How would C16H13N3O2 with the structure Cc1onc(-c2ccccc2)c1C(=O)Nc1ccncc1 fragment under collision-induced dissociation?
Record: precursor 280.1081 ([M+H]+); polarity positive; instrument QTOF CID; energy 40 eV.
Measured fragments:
#mass | Abundance | label
77.0399 | 9 | C6H5+
95.0616 | 17 | C5H7N2+
96.0455 | 5 | 
116.0504 | 14 | C8H6N+
121.0407 | 6 | C6H5N2O+
144.0451 | 100 | C9H6NO+
